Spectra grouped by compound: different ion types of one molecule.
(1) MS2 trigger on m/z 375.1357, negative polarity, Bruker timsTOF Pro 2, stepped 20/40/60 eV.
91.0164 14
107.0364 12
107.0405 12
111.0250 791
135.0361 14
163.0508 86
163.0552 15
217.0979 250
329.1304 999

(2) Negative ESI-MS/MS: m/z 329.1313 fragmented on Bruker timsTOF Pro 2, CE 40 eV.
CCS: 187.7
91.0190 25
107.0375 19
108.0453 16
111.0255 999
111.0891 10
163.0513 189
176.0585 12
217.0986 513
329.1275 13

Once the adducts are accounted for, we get 330.1375 from 375.1357 as [M+HCOO]-, 330.1386 from 329.1313 as [M-H]-.
{"formula": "C18H19FN2O3", "fragments": "from the [M+HCOO]- precursor, 329.1304 C18H18FN2O3-, 217.0979 C12H13N2O2-, 163.0508 C8H7N2O2-, 111.0250 C6H4FO-", "smiles": "Cc1cc(=O)[nH]cc1C(=O)N1CCC(Oc2ccccc2F)CC1"}
